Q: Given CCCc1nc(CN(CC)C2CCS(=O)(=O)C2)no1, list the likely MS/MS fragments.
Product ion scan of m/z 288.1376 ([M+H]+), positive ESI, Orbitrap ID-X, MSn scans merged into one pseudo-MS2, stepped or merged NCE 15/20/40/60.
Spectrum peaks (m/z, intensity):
[176.0740/100, 55.0541/30, 58.0650/15, 148.0426/5, 288.1377/5, 201.0692/4, 84.0806/3]
